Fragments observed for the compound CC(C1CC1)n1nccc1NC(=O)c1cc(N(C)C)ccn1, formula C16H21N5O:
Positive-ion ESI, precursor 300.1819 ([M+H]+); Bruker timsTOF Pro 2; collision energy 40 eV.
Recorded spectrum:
81.0578	2
92.0498	3
93.0576	2
94.0656	4
106.0530	5
121.0765	100
139.0868	5
214.1091	9
232.1196	2
